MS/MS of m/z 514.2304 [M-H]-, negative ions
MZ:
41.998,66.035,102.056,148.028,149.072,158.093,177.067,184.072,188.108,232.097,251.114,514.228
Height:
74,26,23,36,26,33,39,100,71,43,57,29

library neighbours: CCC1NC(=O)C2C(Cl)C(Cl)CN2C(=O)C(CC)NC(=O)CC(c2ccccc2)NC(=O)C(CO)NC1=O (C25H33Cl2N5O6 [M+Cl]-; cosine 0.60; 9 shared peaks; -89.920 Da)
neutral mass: 515.2380
formula: C25H33N5O7
fragments: 188.108 C12H14NO-, 184.072 C7H10N3O3-, 41.998 CNO-
diagnostic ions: 41.998 = cyanate
rdbe: 12
class: Peptidomimetics / Hybrid peptides
smiles: CCC(NC(=O)CC(NC(=O)C(CO)NC(=O)C(CC)NC(=O)c1ccc[nH]1)c1ccccc1)C(=O)O
name: Asterinin D
main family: Asteraceae
instrument: Orbitrap ID-X, MSn scans merged into one pseudo-MS2
collision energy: merged NCE 20/40/45/60
